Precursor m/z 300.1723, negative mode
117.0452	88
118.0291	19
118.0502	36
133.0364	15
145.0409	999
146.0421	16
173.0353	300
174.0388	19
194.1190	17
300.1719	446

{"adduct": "[M-H]-", "formula": "C17H23N3O2", "fragments": "173.0353 C9H5N2O2-; 145.0409 C8H5N2O-; 117.0452 C7H5N2-", "smiles": "CC1CCC(N(C)C(=O)Cn2c(=O)[nH]c3ccccc32)CC1", "instrument": "Bruker timsTOF Pro 2", "collision_energy": "20/40/60 eV combined", "ccs": "170.7"}
